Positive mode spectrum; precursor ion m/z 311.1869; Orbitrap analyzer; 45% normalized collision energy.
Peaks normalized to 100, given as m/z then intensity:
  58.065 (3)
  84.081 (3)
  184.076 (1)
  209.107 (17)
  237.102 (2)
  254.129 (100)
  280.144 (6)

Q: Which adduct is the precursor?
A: [M+H]+
Q: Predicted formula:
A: C18H22N4O
Q: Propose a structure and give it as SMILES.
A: Cc1ccccc1-c1cc(N2CCN(C)CC2)ncc1C(N)=O
